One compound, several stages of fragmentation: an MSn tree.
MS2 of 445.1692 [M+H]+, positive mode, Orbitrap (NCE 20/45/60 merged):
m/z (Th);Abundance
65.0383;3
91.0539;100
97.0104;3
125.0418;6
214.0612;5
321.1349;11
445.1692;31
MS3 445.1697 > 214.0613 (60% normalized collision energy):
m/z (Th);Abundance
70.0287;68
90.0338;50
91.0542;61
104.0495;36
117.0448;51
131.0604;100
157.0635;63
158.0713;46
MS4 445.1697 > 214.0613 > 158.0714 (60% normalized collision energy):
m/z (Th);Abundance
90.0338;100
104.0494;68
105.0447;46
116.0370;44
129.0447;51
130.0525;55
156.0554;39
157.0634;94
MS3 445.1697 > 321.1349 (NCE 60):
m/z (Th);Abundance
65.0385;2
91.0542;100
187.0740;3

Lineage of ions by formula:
C25H25N4O2S+ -(C14H17NS)-> C11H8N3O2+ -(C2O2)-> C9H8N3+
C25H25N4O2S+ -(C7H8S)-> C18H17N4O2+
Formula: C25H24N4O2S
Smiles: CCC(NC(=O)c1ccc2c(c1)nc1n2CCN(Cc2ccccc2)C1=O)c1cccs1
